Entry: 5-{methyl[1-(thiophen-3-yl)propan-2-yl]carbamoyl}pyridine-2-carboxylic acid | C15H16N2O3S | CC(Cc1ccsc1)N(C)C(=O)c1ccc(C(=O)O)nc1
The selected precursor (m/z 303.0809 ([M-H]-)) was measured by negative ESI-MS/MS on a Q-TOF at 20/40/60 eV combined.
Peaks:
strong (> 30 %): 78.0357 [C5H4N-], 123.0273 [C7H7S-], 135.0564 [C7H7N2O-], 180.0496 [C9H10NOS-], 202.0339, 303.0831 [C15H15N2O3S-]. medium (5–30 %): 161.0720 [C9H9N2O-], 200.0170, 259.0919 [C14H15N2OS-]. weak (≤ 5 %): 122.9911, 174.0392, 202.0695.
